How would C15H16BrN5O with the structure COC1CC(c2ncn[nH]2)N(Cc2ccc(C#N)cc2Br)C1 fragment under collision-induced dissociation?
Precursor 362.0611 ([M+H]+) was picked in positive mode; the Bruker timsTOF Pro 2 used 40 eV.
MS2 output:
strong (>30%): 193.961 [C8H5BrN+] 261.003 [C12H10BrN2+]
medium (5-30%): 293.029 [C13H14BrN2O+]
weak (<5%): 115.042 [C8H5N+] 119.048
